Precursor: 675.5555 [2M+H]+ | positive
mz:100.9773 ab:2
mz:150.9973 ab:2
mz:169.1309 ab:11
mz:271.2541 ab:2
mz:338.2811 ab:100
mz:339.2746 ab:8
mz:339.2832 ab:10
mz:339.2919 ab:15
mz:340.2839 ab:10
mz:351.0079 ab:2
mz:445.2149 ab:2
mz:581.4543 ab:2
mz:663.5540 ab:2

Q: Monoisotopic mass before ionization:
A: 337.2729
Q: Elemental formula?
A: C19H35N3O2
Q: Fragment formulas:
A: 338.2811 C19H36N3O2+
Q: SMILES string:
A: CN(C)C1CCCC(NC(=O)N2CC(O)CC2C2CCCCC2)C1
Q: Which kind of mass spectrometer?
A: Bruker timsTOF Pro 2
Q: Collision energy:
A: 40 eV
Q: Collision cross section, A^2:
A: 254.7
